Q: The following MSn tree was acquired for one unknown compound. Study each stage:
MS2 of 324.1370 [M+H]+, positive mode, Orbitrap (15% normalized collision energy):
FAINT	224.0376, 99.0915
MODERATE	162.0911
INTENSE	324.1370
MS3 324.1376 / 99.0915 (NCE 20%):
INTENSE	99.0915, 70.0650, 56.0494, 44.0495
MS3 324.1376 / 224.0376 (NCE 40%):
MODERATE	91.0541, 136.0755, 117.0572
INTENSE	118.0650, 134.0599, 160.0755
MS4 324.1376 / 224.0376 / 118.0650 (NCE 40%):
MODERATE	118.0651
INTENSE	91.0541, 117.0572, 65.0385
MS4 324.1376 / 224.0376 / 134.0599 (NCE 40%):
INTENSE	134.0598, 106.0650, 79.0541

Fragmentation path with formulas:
C15H22N3O3S+, minus C10H11NO3S gives C5H11N2+
C15H22N3O3S+, minus C5H12N2 gives C10H10NO3S+, minus C2H2O3S gives C8H8N+
C15H22N3O3S+, minus C5H12N2 gives C10H10NO3S+, minus C2H2O2S gives C8H8NO+
FORMULA	C15H21N3O3S
SMILES	CC(=O)N1CCc2cc(S(=O)(=O)N3CCCNCC3)ccc21
